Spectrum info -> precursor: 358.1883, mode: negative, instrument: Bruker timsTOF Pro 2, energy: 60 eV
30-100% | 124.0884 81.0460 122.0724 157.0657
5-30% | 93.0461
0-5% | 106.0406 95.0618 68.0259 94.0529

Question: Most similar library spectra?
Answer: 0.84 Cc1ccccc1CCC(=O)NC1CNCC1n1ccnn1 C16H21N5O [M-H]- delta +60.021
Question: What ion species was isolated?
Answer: [M+HCOO]-
Question: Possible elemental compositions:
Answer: C17H23N5O (-0.5 ppm), C12H23F4N5 (+3.6 ppm), C16H27NO5 (+3.7 ppm), C12H29FN3O3P (-9.4 ppm); 17 CHNOPSFCl formulas within 10 ppm
Question: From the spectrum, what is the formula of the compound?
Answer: C17H23N5O
Question: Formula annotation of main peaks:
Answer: 124.0884 C6H10N3-, 122.0724 C6H8N3-, 81.0460 C4H5N2-
Question: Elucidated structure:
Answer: Cc1ccc(CCC(=O)NC2CNCC2n2ccnn2)c(C)c1
